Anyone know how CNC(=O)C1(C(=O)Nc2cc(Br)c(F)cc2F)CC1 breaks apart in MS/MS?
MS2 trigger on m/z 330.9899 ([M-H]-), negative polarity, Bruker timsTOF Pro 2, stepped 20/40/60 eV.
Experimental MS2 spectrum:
78.9180,"100"
205.9430,"4"
213.9309,"3"
242.9565,"3"
253.9618,"67"
310.9830,"25"
330.9894,"27"
